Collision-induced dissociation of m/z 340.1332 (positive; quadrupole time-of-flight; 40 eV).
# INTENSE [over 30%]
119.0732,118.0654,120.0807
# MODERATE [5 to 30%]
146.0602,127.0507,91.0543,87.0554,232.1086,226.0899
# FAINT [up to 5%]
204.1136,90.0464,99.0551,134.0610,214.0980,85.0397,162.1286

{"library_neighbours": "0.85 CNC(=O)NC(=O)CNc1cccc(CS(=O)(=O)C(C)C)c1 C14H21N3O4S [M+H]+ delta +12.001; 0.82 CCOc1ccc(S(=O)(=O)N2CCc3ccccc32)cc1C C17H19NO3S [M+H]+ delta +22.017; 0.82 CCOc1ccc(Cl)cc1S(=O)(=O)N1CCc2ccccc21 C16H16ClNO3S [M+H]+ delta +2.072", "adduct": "[M+H]+", "formula": "C15H21N3O4S", "fragments": "120.0807 C8H10N+; 119.0732 C8H9N+; 118.0654 C8H8N+", "diagnostic_ions": "91.0543 = benzyl/tropylium", "groups": "amide, imide, sulfone, aniline nitrogen, urea, benzene ring", "smiles": "CC(C)S(=O)(=O)Cc1cccc(NCC(=O)N2CCNC2=O)c1"}
